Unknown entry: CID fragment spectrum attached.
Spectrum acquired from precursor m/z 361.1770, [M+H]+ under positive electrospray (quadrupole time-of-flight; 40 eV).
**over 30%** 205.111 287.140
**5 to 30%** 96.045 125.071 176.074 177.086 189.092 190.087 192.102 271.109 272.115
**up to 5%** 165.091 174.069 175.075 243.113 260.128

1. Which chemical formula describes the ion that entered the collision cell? C19H25N2O5+
2. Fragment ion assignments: 287.140 C16H19N2O3+; 271.109 C15H15N2O3+; 205.111 C12H15NO2+; 190.087 C11H12NO2+; 96.045 C5H6NO+
3. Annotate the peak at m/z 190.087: C11H12NO2+
4. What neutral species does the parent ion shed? C3H6O2 (C3H6O2 (methyl acetate or propionic acid)) to 287.140
5. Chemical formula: C19H24N2O5
6. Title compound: methyl 2-{6,7-dimethoxy-2-[(5-methyl-1,2-oxazol-3-yl)methyl]-1,2,3,4-tetrahydroisoquinolin-1-yl}acetate
7. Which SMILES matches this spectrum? COC(=O)CC1c2cc(OC)c(OC)cc2CCN1Cc1cc(C)on1
